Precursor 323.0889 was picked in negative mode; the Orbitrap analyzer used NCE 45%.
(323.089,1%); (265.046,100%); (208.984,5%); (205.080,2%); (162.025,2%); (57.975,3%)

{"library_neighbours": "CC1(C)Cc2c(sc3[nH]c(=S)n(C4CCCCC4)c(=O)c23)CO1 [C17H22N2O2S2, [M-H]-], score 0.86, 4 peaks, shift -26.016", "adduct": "[M-H]-", "candidate_formulas": "C15H20N2O2S2 (-1.4 ppm), C15H14F6O (+4.0 ppm), C12H21FN2O3S2 (-4.9 ppm); 37 CHNOPSFCl formulas within 5 ppm", "formula": "C15H20N2O2S2", "smiles": "CC(C)Cn1c(=S)[nH]c2sc3c(c2c1=O)CC(C)(C)OC3"}
